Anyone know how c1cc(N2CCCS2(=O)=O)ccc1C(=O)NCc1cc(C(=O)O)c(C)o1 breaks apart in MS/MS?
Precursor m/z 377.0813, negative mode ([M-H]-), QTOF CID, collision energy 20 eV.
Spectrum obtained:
377.0816:100 333.0922:27 269.1299:22 239.0518:10 241.0980:9 305.0969:7 240.0907:6 267.1148:4 110.0616:4 212.0605:3
Collision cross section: 178.5
